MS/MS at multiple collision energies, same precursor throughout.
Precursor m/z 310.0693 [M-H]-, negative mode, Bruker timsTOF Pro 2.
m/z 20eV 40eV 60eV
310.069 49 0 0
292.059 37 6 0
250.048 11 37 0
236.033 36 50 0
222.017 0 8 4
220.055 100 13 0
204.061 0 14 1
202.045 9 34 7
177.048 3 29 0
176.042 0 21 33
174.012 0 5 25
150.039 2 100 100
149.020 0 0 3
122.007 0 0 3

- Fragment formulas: 292.059 C13H14N3OS2-; 250.048 C11H12N3S2-; 236.033 C10H10N3S2-; 204.061 C10H10N3S-; 202.045 C10H8N3S-; 176.042 C9H8N2S-; 174.012 C8H4N3S-
- What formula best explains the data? C13H17N3O2S2
- Assigned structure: Nc1nc(SCC(O)CO)nc2sc3c(c12)CCCC3
- Can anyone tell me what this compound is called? 3-({3-amino-8-thia-4,6-diazatricyclo[7.4.0.0,2,7]trideca-1(9),2,4,6-tetraen-5-yl}sulfanyl)propane-1,2-diol
